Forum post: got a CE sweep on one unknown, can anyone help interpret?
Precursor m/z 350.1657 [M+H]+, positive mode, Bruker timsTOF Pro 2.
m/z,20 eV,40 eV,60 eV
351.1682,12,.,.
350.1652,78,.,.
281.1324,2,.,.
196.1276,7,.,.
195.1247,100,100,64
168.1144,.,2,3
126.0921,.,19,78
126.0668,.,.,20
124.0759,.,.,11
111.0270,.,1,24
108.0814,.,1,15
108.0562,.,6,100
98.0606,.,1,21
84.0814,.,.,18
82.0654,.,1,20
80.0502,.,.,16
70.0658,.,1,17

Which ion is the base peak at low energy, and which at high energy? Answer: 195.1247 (C9H15N4O+) and 108.0562 (C5H6N3+), respectively.
Fragments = 195.1247 C9H15N4O+; 126.0921 C7H12NO+; 126.0668 C5H8N3O+; 124.0759 C7H10NO+; 111.0270 C6H7S+; 108.0814 C7H10N+; 108.0562 C5H6N3+; 98.0606 C5H8NO+
Formula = C16H23N5O2S
Smiles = CC(C(=O)NCCc1cccs1)N1CCOC(Cn2cncn2)C1
